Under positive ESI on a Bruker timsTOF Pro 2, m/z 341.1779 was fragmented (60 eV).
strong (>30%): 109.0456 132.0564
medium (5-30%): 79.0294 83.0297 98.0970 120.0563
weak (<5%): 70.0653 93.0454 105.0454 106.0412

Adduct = [M+H]+
Neutral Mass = 340.1699
Precursor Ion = C19H22FN4O+
Fragments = 109.0456 C7H6F+; 98.0970 C6H12N+; 70.0653 C4H8N+
Formula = C19H21FN4O
Rdbe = 11
Smiles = n1cc(CN2CCC(OCc3ccc(F)cc3)CC2)n2ccncc12
